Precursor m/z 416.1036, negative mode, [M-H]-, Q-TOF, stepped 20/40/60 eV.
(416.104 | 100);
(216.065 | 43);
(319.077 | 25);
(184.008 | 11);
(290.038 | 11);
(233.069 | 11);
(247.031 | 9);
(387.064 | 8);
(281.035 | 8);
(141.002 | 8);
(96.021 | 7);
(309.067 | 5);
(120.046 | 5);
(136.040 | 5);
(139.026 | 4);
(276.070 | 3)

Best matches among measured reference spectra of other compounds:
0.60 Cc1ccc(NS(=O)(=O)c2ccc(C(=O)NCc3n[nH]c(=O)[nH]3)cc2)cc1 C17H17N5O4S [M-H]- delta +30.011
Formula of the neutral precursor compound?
C18H19N5O5S
Formula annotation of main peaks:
387.064 C16H13N5O5S-; 319.077 C15H15N2O4S-; 184.008 C7H6NO3S-
SMILES:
c1cc(S(=O)(=O)Nc2ccc(OCC)cc2)ccc1C(=O)NCc1n[nH]c(=O)[nH]1
Proposed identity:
4-[(4-ethoxyphenyl)sulfamoyl]-N-[(5-oxo-4,5-dihydro-1H-1,2,4-triazol-3-yl)methyl]benzamide
